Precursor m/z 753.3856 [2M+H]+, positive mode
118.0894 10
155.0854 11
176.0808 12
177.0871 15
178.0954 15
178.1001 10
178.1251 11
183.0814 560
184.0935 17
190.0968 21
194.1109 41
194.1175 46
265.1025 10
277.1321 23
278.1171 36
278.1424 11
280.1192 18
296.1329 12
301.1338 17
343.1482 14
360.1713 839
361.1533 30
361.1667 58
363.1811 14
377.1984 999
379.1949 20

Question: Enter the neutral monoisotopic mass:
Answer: 376.1899
Question: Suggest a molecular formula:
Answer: C22H24N4O2
Question: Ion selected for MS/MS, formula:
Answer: C44H49N8O4+
Question: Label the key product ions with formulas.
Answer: 377.1984 C22H25N4O2+, 361.1667 C21H21N4O2+, 360.1713 C22H22N3O2+, 278.1171 C18H16NO2+, 183.0814 C13H11O+
Question: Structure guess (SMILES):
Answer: Cn1cc(C2NC(=O)CCC2NCc2cccc(Oc3ccccc3)c2)cn1
Question: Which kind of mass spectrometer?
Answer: Bruker timsTOF Pro 2
Question: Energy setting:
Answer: 20/40/60 eV combined
Question: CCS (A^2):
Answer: 274.4
